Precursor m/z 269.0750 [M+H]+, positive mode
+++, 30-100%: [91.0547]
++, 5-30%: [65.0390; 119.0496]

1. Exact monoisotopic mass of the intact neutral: 268.0670
2. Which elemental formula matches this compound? C15H12N2OS
3. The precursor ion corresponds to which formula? C15H13N2OS+
4. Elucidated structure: Cc1cccc(C(=O)Nc2nc3ccccc3s2)c1
5. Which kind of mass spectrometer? Bruker timsTOF Pro 2
6. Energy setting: 60 eV
7. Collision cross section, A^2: 161.6
